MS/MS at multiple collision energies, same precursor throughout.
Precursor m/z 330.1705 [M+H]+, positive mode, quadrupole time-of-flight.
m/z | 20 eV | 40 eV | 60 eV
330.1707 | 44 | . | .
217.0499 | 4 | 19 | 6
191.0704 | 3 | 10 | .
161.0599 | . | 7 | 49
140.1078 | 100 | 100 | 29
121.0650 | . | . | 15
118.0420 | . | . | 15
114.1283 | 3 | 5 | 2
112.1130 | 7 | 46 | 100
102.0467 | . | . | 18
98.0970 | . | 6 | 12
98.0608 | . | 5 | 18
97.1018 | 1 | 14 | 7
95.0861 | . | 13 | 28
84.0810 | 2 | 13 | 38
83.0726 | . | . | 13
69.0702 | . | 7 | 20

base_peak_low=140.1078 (C8H14NO+); base_peak_high=112.1130 (C7H14N+)
Fragment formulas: 217.0499 C12H9O4+, 161.0599 C10H9O2+, 140.1078 C8H14NO+, 121.0650 C8H9O+, 118.0420 C8H6O+, 112.1130 C7H14N+, 102.0467 C8H6+, 98.0970 C6H12N+. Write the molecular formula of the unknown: C19H23NO4. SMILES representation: CCC1CCCCN1C(=O)Cc1cc(=O)oc2cc(OC)ccc12.
